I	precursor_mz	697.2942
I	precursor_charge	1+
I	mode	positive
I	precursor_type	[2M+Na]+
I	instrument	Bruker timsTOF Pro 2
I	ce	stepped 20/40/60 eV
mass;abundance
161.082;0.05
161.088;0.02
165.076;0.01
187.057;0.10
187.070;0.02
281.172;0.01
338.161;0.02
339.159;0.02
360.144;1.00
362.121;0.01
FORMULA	C18H19N5O2
FRAGMENTS	360.144 C18H19N5NaO2+
RDBE	12
SMILES	O=C(NCc1nnc2n1CCC2)NC(c1ccccc1)c1ccco1
